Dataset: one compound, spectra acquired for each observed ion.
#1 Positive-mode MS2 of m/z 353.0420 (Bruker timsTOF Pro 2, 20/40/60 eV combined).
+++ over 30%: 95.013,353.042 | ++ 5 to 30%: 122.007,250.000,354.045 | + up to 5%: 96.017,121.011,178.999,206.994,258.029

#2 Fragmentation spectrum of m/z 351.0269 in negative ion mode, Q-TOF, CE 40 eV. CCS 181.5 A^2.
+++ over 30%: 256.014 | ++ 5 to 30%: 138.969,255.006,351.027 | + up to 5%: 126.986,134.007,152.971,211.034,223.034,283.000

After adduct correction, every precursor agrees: 352.0347 from 353.0420 as [M+H]+, 352.0342 from 351.0269 as [M-H]-.
Question: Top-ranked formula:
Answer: C18H12N2O2S2
Question: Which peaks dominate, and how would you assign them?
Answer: from the [M+H]+ precursor, 258.029 C13H10N2S2+; 95.013 C5H3O2+
Question: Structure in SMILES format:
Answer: O=C(Nc1sc(-c2ccccc2)nc1-c1cccs1)c1ccco1
